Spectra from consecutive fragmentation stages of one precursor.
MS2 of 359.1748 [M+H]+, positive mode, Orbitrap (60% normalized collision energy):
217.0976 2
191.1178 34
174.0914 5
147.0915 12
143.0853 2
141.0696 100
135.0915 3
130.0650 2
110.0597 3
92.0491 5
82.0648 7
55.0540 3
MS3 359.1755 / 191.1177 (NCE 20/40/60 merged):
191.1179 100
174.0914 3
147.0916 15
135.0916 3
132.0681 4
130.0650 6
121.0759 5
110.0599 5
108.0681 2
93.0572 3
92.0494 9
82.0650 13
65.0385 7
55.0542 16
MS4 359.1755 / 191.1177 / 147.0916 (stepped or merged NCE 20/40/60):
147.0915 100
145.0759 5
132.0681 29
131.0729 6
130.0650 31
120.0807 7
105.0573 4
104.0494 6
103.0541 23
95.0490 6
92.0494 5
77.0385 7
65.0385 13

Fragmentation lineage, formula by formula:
C23H23N2O2+, minus C12H8O gives C11H15N2O+, minus C2H4O gives C9H11N2+
FORMULA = C23H22N2O2
SMILES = O=C(Cc1cccc2ccccc12)Nc1cccc(N2CCCCC2=O)c1
